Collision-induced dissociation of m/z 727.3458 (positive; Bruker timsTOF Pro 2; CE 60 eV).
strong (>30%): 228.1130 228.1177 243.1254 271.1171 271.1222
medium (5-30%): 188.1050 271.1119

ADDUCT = [2M+H]+
NEUTRAL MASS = 363.1695
FORMULA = C20H21N5O2
RDBE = 13
SMILES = O=C(Nc1ccc2[nH]ncc2c1)C1CCCN(C(=O)Nc2ccccc2)C1
